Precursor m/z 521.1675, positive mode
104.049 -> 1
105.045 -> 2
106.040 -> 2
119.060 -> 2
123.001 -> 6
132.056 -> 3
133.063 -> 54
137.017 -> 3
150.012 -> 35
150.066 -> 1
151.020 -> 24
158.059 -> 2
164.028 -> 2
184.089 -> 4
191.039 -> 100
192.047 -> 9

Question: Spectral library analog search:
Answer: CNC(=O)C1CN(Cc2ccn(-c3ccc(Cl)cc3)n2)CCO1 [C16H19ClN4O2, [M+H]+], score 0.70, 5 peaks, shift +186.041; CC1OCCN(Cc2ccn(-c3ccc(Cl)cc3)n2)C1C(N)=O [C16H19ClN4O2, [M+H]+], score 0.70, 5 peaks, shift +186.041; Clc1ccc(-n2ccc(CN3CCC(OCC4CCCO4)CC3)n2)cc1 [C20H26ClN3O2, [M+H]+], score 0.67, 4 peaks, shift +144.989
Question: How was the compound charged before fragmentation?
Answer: [M+H]+
Question: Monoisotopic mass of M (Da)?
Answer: 520.1603
Question: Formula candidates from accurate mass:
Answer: C27H28N4O3S2 (-0.1 ppm), C28H29N2O4PS (+3.2 ppm), C17H29ClF4N8S2 (+4.0 ppm); 258 CHNOPSFCl formulas within 5 ppm
Question: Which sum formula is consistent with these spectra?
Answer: C27H28N4O3S2
Question: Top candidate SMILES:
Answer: Cc1cc(OCc2nnc(SC3CCCC3)n2-c2cccnc2)ccc1-c1ccc(S(C)(=O)=O)cc1
Question: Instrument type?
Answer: Orbitrap ID-X
Question: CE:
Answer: NCE 60
